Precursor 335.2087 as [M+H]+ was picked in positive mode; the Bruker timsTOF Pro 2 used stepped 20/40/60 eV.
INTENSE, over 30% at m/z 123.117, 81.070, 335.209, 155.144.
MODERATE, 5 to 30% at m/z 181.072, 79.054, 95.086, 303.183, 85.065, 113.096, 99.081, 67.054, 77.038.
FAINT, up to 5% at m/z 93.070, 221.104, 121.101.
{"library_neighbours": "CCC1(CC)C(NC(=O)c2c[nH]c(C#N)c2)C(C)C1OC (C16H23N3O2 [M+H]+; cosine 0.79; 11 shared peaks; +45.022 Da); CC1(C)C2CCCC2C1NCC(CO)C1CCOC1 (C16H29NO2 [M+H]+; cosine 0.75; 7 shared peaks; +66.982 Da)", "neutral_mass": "334.2005", "formula": "C17H26N4O3", "precursor_ion": "C17H27N4O3+", "smiles": "CCC1(CC)C(Nc2c(C#N)c(=O)n(C)c(=O)n2C)C(C)C1OC"}
